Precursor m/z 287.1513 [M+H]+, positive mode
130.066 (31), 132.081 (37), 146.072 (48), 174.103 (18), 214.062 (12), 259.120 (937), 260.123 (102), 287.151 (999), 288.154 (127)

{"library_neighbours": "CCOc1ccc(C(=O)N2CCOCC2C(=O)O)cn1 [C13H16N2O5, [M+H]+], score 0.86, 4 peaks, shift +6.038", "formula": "C15H18N4O2", "precursor_ion": "C15H19N4O2+", "smiles": "C1CCC1(c1ccncc1)c1noc(CC(=O)NCC)n1", "instrument": "Bruker timsTOF Pro 2", "collision_energy": "20 eV"}
